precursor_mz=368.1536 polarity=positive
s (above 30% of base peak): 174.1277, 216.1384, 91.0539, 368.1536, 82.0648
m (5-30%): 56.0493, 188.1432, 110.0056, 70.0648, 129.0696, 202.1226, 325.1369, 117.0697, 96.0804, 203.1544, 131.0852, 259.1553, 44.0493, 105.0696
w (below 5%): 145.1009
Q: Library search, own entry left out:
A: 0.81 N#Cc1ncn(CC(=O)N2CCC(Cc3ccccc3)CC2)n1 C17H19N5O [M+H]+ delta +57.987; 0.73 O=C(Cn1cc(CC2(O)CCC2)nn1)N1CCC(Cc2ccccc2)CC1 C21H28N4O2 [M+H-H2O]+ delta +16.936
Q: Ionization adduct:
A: [M+H]+
Q: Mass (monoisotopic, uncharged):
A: 367.1467
Q: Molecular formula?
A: C19H21N5OS
Q: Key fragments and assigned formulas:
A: 216.1384 C14H18NO+, 188.1432 C13H18N+, 174.1277 C12H16N+, 129.0696 C10H9+, 91.0539 C7H7+, 82.0648 C5H8N+, 70.0648 C4H8N+, 56.0493 C3H6N+
Q: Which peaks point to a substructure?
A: 91.0539 = benzyl/tropylium
Q: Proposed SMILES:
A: O=C(Cn1nnnc1-c1ccsc1)N1CCC(Cc2ccccc2)CC1
Q: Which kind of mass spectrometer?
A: Orbitrap ID-X
Q: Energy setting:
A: stepped or merged NCE 20/30/60
